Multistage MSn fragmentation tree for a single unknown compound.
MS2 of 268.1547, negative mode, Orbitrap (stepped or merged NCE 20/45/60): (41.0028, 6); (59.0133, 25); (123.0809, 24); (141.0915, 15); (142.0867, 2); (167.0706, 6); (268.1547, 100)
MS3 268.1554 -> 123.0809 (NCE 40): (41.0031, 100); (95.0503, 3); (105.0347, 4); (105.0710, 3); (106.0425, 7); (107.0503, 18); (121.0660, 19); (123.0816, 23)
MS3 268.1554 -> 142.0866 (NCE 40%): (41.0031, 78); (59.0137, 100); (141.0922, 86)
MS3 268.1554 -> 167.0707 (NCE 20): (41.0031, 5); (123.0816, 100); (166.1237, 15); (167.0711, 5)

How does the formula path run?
C14H22NO4- -(C6H11NO3)-> C8H11O-
C14H22NO4- -(C7H10O2)-> C7H12NO2-
C14H22NO4- -(C5H11NO)-> C9H11O3-
- PRECURSOR_TYPE: [M-H]-
- Which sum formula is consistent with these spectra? C14H23NO4
- SMILES: CC1COCCN1C(=O)CC1(CC(=O)O)CCCC1
